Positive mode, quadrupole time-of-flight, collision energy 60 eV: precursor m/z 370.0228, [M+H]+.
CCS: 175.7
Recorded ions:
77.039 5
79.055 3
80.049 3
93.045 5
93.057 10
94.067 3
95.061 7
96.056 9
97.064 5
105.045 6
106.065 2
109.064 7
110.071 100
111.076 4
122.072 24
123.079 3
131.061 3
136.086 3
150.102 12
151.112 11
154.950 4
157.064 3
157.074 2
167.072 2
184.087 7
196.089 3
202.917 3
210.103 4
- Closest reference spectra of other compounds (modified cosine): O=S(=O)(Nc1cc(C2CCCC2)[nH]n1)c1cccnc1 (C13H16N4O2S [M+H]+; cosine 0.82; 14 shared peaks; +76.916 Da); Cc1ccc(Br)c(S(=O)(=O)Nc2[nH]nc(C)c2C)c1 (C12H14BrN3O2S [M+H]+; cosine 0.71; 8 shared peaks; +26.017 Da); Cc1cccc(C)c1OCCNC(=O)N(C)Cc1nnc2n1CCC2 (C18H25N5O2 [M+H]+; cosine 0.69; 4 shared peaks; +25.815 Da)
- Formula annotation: C14H16BrN3O2S
- Major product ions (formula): 150.102 C8H12N3+, 122.072 C6H8N3+, 110.071 C5H8N3+, 96.056 C4H6N3+, 93.057 C6H7N+
- Substructure-indicative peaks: 77.039 = phenyl
- Groups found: sulfonamide, benzene ring, pyrazole, aryl bromide
- Structure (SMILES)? O=S(=O)(Nc1cc(C2CCCC2)[nH]n1)c1ccccc1Br
